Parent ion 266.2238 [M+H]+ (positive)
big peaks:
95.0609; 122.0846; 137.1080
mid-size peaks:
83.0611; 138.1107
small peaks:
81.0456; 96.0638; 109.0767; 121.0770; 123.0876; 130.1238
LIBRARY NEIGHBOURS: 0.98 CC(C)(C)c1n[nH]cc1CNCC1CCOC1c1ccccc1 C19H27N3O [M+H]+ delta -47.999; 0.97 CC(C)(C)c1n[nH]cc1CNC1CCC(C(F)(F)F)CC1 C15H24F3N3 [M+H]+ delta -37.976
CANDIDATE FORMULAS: C12H28FN3O2 (-0.1 ppm), C15H27N3O (+4.2 ppm)
FORMULA: C15H27N3O
PRECURSOR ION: C15H28N3O+
FRAGMENTS: 137.1080 C8H13N2+, 122.0846 C7H10N2+, 121.0770 C7H9N2+, 109.0767 C6H9N2+, 83.0611 C4H7N2+
SMILES: C1CC(CO)CCC1NCc1c[nH]nc1C(C)(C)C
INSTRUMENT: Bruker timsTOF Pro 2
COLLISION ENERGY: 40 eV
